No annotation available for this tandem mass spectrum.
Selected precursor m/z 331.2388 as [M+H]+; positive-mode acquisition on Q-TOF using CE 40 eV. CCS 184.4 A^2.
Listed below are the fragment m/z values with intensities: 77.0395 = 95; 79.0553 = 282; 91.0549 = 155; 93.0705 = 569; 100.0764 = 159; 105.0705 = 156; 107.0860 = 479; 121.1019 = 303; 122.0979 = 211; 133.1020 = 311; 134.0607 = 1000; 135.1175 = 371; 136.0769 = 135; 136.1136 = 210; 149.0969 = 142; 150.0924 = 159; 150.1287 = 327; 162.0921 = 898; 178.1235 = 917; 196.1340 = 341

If [M+H]+ is correct, the neutral compound is 331.2388 - 1.0073 = 330.2315 Da.
Candidate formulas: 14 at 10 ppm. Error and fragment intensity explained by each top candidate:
C13H30N8S +0.3 ppm, 65%
C20H30N2O2 +2.4 ppm, 100%
C15H31ClN6 +5.0 ppm, 88%
C13H27FN8O +7.1 ppm, 74%
C15H28F2N6 -8.6 ppm, 61%
Assigning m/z 100.0764 as C5H10NO+ works for C20H30N2O2; the same peak has no subformula in C15H31ClN6.
The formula C20H30N2O2 best accounts for the observed fragments, at +2.4 ppm and RDBE 7.
Identify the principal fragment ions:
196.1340 C11H18NO2+, loss of C9H13N
178.1235 C11H16NO+, loss of C9H15NO
162.0921 C10H12NO+, loss of C10H19NO
135.1175 C10H15+, loss of C10H16N2O2
134.0607 C8H8NO+, loss of C12H23NO
107.0860 C8H11+, loss of C12H20N2O2
93.0705 C7H9+, loss of C13H22N2O2
Product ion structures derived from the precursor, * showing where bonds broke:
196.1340 *C(=O)N1CCC2(CCC(O)CC2)CC1
178.1235 *C(=O)N1CCC2(CCC(*)CC2)CC1
162.0921 *C(=O)c1ccn(C)c1C1CCC1
Pretty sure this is 3-(2-cyclobutyl-1-methyl-1H-pyrrole-3-carbonyl)-3-azaspiro[5.5]undecan-9-ol, C20H30N2O2, SMILES Cn1ccc(C(=O)N2CCC3(CCC(O)CC3)CC2)c1C1CCC1.
